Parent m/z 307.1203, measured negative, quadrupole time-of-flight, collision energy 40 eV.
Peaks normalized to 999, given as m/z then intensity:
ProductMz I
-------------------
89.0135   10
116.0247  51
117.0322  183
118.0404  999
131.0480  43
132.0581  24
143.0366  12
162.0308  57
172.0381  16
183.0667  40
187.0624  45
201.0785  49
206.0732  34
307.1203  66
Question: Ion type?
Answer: [M-H]-
Question: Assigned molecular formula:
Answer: C17H16N4O2
Question: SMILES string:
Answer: O=C(c1ccc2nc[nH]c2n1)N1CCOC(c2ccccc2)C1
